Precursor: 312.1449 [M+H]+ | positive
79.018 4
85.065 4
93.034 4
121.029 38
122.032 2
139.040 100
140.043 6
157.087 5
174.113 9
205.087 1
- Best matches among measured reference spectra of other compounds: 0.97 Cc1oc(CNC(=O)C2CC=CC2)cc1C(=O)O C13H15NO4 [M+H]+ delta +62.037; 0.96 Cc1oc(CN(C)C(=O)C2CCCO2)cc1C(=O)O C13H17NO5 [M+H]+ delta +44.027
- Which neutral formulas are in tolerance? C11H18ClN9 (+0.8 ppm), C15H21NO6 (+2.4 ppm), C13H23F2NO3S (+3.1 ppm), C12H25NO6S (-8.5 ppm); 24 CHNOPSFCl formulas within 10 ppm
- State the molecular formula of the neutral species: C15H21NO6
- Write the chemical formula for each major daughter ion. 174.113 C8H16NO3+; 139.040 C7H7O3+; 121.029 C7H5O2+
- Functional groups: carboxylic acid, amide, furan
- Compound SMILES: C(NC(=O)CCOCC1CCCO1)c1cc(C(=O)O)c(C)o1
- Instrument: Bruker timsTOF Pro 2
- Energy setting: stepped 20/40/60 eV
- CCS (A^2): 178.0
